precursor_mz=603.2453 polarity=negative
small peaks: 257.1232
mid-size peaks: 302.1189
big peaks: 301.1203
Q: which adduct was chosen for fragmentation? [2M-H]-
Give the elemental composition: C16H18N2O4
Which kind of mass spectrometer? Bruker timsTOF Pro 2
CE: 20 eV
CCS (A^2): 249.6
